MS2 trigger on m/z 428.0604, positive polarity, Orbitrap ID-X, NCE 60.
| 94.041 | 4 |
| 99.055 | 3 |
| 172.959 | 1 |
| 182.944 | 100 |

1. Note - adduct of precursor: [M+H]+
2. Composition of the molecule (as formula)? C20H18BrN3O3
3. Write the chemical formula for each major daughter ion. 182.944 C7H4BrO+, 99.055 C4H7N2O+
4. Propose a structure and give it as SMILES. Cc1cc(NC(=O)C(Cc2ccccc2)NC(=O)c2ccccc2Br)no1
